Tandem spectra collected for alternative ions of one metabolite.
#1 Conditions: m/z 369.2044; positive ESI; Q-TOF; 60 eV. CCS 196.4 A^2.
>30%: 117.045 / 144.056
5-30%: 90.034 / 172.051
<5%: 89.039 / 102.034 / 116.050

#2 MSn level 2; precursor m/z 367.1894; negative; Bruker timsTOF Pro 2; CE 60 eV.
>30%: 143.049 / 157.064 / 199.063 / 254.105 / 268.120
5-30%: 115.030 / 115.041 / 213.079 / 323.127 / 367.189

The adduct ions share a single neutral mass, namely 368.1971 from 369.2044 as [M+H]+, 368.1967 from 367.1894 as [M-H]-.
Q: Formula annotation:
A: C19H24N6O2
Q: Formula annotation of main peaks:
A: from the [M-H]- precursor, 323.127 C16H15N6O2-; 268.120 C14H14N5O-; 254.105 C13H12N5O-; 199.063 C10H7N4O-; 143.049 C10H7O-
Q: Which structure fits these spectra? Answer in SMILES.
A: CC(C)CN1CC2CN(C(=O)c3ccc(-c4ncn[nH]4)cc3)CCN2C1=O
